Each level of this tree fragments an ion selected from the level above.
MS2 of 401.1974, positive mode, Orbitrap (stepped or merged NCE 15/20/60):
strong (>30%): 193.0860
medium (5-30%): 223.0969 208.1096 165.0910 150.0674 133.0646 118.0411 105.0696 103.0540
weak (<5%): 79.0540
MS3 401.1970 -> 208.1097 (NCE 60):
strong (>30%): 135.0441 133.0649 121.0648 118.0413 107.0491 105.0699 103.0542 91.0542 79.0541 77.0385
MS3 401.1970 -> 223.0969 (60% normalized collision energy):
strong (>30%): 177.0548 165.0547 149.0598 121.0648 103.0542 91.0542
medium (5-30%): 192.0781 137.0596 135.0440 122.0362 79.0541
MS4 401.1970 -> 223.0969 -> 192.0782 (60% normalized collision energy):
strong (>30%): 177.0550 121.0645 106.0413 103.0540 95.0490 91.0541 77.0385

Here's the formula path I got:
C23H29O6+ -(C11H13O3)-> C12H16O3+
C23H29O6+ -(C11H14O2)-> C12H15O4+ -(CH3O)-> C11H12O3+
Q: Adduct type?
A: [M+H-H2O]+
Q: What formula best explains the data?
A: C23H30O7
Q: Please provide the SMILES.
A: C=CCc1cc(OC)c(OC(C)C(O)c2cc(OC)c(OC)c(OC)c2)c(OC)c1
Q: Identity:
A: 2-(4-Allyl-2,6-dimethoxyphenoxy)-1-(3,4,5-trimethoxyphenyl)-1-propanol
Q: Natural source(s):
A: Rhaphidophora decursiva
